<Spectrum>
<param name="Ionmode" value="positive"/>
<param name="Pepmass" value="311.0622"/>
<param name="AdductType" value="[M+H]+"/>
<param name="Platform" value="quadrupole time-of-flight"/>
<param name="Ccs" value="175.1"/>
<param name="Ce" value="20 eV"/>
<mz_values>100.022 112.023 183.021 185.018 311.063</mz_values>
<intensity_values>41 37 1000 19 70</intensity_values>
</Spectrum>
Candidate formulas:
C14H15ClN2O2S (+2.1 ppm), C7H17F2N2O5PS (-4.7 ppm), C12H14ClF3N2S (+10.0 ppm); 84 CHNOPSFCl formulas within 10 ppm
Which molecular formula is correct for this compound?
C14H15ClN2O2S
Exercise: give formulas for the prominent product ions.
183.021 C9H8ClO2+; 112.023 C5H6NS+; 100.022 C4H6NS+
What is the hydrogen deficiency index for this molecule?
8
functional_groups:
secondary amine; benzene ring; thiazole; aryl chloride
Identify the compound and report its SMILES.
Cc1ncsc1CNCc1cc(Cl)c2c(c1)OCCO2
